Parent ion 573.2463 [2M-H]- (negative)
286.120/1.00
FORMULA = C15H17N3O3
FRAGMENTS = 286.120 C15H16N3O3-
RDBE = 9
INSTRUMENT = Bruker timsTOF Pro 2
COLLISION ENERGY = 20 eV
CCS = 231.2
